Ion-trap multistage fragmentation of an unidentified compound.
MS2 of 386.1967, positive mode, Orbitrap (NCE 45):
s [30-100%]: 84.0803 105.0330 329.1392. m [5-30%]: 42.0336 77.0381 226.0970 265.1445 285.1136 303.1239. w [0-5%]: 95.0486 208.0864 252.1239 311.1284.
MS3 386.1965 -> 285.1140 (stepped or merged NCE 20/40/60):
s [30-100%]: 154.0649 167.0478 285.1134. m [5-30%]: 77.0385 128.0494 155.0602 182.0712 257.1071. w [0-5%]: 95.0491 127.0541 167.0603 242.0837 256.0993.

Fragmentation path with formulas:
C23H24N5O+ -(C5H11NO)-> C18H13N4+
1. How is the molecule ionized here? [M+H]+
2. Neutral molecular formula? C23H23N5O
3. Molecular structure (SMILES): Cc1ccc2nc(N3CCN(C)CC3)c(-c3noc(-c4ccccc4)n3)cc2c1
